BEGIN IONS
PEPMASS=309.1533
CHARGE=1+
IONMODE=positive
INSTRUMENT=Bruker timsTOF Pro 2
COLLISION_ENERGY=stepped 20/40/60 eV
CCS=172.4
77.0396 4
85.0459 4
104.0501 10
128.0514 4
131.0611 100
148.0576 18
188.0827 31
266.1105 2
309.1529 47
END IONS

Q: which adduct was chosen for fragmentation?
[M+H]+
Formula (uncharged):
C15H18F2N4O
Identify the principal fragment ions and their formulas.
188.0827 C10H10N3O+; 148.0576 C6H8F2NO+; 131.0611 C5H8FN2O+
Predicted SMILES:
C1CC(F)(F)CCN1C(=O)N(C)Cc1nc2ccccc2[nH]1
Identify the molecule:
N-[(1H-1,3-benzodiazol-2-yl)methyl]-4,4-difluoro-N-methylpiperidine-1-carboxamide
